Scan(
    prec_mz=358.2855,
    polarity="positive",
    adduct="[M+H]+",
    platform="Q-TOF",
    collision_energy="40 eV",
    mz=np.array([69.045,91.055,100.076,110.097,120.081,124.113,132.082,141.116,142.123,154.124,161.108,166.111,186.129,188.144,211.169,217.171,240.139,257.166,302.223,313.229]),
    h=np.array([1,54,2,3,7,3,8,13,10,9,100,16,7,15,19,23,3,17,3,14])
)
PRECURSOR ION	C22H36N3O+
FORMULA	C22H35N3O
GROUPS	amide; secondary amine; tertiary amine; benzene ring; pyrrolidine
SMILES	CN(C)C(=O)C1(CNC2CN(Cc3ccccc3)C(C)(C)C2)CCCC1
